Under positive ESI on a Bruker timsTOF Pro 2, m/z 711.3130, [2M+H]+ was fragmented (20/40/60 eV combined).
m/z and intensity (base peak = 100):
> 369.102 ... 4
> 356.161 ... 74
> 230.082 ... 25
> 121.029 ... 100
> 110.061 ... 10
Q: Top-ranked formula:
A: C19H21N3O4
Q: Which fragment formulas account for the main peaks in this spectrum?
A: 356.161 C19H22N3O4+, 230.082 C13H12NO3+, 121.029 C7H5O2+, 110.061 C6H8NO+
Q: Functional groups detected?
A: amide, benzene ring
Q: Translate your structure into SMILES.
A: Cc1cc(CN(C)C(=O)c2ccc(OCc3c(C)noc3C)cc2)no1
